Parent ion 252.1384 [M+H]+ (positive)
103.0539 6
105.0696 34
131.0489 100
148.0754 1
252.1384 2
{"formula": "C17H17NO", "smiles": "O=C(C=Cc1ccccc1)NCCc1ccccc1", "name": "N-Phenethylcinnamamide", "instrument": "Orbitrap ID-X", "collision_energy": "NCE 30"}
